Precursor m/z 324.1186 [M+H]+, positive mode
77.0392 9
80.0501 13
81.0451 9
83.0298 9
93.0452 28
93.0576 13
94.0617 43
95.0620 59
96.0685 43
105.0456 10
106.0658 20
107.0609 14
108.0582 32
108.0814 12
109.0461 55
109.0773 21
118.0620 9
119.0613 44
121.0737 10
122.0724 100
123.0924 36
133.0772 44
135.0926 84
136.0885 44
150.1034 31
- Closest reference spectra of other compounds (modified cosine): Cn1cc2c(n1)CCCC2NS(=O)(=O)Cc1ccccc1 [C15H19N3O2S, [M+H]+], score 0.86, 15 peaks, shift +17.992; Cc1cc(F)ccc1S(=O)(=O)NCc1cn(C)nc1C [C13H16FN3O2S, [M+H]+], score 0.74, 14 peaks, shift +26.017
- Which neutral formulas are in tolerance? C14H23ClFNO2S (-2.7 ppm), C15H18FN3O2S (+2.9 ppm), C11H18FN3O7 (-4.8 ppm), C7H14F5N7O2 (-4.9 ppm); 57 CHNOPSFCl formulas within 10 ppm
- Which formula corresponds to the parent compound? C15H18FN3O2S
- Are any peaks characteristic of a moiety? 109.0461 = fluorobenzyl
- Functional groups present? sulfonamide, benzene ring, pyrazole, aryl fluoride
- Structure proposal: Cn1ncc2c1CCCC2NS(=O)(=O)Cc1ccccc1F
- MS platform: Bruker timsTOF Pro 2
- Which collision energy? 60 eV
- CCS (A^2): 172.3
